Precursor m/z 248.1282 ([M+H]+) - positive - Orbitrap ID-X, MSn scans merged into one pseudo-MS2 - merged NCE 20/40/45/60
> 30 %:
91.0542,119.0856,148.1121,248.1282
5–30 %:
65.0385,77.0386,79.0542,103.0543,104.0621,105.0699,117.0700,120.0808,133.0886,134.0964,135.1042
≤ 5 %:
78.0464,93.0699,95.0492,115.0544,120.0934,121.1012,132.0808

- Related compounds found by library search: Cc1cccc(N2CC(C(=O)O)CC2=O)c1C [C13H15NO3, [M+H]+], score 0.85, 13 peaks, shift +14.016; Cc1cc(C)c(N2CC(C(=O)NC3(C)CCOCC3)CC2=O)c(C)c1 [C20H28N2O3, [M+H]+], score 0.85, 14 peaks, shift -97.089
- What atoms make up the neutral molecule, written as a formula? C14H17NO3
- Parent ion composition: C14H18NO3+
- Major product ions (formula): 148.1121 C10H14N+; 135.1042 C9H13N+; 134.0964 C9H12N+; 120.0808 C8H10N+; 119.0856 C9H11+; 105.0699 C8H9+; 104.0621 C8H8+; 77.0386 C6H5+
- Elucidated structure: Cc1cc(C)c(N2CC(C(=O)O)CC2=O)c(C)c1
